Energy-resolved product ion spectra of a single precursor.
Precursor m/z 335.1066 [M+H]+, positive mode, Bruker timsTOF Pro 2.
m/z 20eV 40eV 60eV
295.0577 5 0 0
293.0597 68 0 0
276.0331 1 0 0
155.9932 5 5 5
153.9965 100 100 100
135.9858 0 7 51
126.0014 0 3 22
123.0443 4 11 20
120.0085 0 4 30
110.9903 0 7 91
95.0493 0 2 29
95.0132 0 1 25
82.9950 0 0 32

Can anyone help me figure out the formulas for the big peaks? 153.9965 C6H4NO2S+; 135.9858 C6H2NOS+; 126.0014 C5H4NOS+; 123.0443 C7H7O2+; 110.9903 C5H3OS+; 95.0493 C6H7O+; 82.9950 C4H3S+
From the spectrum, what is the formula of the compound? C16H18N2O4S
Top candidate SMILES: COc1ccc(OC(C)C)c(NC(=O)c2cc(C(N)=O)cs2)c1
Best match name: N2-[5-methoxy-2-(propan-2-yloxy)phenyl]thiophene-2,4-dicarboxamide
